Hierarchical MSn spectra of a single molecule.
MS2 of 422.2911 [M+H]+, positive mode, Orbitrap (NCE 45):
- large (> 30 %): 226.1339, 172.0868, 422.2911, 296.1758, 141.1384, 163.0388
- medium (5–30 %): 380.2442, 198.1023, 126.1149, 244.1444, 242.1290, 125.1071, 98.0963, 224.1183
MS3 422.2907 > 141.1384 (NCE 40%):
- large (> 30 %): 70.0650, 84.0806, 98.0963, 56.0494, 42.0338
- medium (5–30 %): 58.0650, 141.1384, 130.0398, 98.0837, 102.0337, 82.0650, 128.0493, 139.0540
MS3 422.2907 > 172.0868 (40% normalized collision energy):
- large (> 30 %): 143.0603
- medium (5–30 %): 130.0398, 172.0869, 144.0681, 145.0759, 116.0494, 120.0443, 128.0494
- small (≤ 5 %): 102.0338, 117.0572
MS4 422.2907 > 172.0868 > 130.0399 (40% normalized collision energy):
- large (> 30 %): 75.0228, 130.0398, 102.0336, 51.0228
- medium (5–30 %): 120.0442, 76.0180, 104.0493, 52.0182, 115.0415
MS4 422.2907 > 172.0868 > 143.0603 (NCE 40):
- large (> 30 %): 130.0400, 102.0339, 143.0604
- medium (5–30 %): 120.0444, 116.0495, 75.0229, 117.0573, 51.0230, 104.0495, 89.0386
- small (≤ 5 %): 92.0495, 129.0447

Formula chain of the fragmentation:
C25H36N5O+ -(C17H19N3O)-> C8H17N2+
C25H36N5O+ -(C15H26N2O)-> C10H10N3+ -(C3H6)-> C7H4N3+
C25H36N5O+ -(C15H26N2O)-> C10H10N3+ -(CH3N)-> C9H7N2+
Q: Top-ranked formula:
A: C25H35N5O
Q: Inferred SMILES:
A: Cc1nnc(N2CCC(OCC#CCN3CCN(C(C)C)CC3)CC2)c2ccccc12
